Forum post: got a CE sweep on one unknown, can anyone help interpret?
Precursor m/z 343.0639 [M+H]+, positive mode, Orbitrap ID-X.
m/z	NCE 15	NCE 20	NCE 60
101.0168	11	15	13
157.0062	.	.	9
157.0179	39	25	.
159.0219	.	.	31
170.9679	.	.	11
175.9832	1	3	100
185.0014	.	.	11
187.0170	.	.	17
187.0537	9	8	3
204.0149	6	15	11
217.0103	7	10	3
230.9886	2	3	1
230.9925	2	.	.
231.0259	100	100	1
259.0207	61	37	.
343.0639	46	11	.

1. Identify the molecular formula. C11H14N6O3S2
2. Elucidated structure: CCOC(=O)c1sc(NC(=O)CSc2nnnn2C)nc1C
